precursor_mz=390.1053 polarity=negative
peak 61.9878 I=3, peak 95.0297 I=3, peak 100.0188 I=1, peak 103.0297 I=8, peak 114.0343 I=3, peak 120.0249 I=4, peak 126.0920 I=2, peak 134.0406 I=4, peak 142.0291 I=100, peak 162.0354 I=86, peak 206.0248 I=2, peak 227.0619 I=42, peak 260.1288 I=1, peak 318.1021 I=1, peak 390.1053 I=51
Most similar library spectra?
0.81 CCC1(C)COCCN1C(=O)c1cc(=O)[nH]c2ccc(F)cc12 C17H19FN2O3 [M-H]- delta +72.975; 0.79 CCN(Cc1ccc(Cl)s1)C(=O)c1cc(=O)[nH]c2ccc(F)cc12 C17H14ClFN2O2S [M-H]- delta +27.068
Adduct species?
[M-H]-
State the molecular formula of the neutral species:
C22H15F2N3O2
What's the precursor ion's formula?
C22H14F2N3O2-
SMILES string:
O=C(NC(c1cccc(F)c1)c1ccccn1)c1cc(=O)[nH]c2ccc(F)cc12
Instrument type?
Orbitrap ID-X
Which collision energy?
NCE 20/30/60 merged
